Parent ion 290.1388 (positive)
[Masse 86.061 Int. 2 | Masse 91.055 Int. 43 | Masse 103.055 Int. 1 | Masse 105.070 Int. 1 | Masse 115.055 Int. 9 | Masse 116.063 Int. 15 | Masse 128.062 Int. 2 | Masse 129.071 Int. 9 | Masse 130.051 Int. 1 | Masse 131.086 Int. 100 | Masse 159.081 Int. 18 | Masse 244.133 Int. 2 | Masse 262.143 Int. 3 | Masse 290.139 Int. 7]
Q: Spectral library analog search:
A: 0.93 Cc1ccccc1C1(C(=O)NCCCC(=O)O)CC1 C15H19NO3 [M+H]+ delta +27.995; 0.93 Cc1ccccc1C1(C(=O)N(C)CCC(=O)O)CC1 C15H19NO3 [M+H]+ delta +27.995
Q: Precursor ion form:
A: [M+H]+
Q: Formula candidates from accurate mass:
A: C7H21FN5O4P (0.0 ppm), C16H19NO4 (+0.4 ppm), C11H20ClN5O2 (+3.4 ppm), C17H15N5 (-4.2 ppm), C14H18F3NO2 (+8.9 ppm); 22 CHNOPSFCl formulas within 10 ppm
Q: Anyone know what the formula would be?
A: C16H19NO4
Q: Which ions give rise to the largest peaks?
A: 159.081 C11H11O+, 131.086 C10H11+, 129.071 C10H9+, 116.063 C9H8+, 91.055 C7H7+
Q: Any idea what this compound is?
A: 4-[1-(2-methylphenyl)cyclopropanecarbonyl]morpholine-2-carboxylic acid
Q: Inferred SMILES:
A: Cc1ccccc1C1(C(=O)N2CCOC(C(=O)O)C2)CC1
Q: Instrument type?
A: Bruker timsTOF Pro 2
Q: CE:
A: stepped 20/40/60 eV
Q: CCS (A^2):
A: 162.0
